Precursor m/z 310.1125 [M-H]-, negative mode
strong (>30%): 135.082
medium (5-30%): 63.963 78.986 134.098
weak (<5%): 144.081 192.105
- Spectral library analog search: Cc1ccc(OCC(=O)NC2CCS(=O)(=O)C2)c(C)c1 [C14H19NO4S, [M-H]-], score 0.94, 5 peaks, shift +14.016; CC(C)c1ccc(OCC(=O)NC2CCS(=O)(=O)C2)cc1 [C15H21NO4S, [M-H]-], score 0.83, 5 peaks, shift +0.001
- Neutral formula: C15H21NO4S
- Major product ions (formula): 135.082 C9H11O-; 134.098 C9H12N-; 78.986 CH3O2S-; 63.963 O2S-
- Please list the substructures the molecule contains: amide; sulfone; benzene ring
- Name: N-(1,1-dioxo-1lambda6-thiolan-3-yl)-2-(2,4,6-trimethylphenoxy)acetamide
- Propose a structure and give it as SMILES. Cc1cc(C)c(OCC(=O)NC2CCS(=O)(=O)C2)c(C)c1
- Instrument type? Bruker timsTOF Pro 2
- Energy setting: 40 eV
- CCS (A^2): 173.1
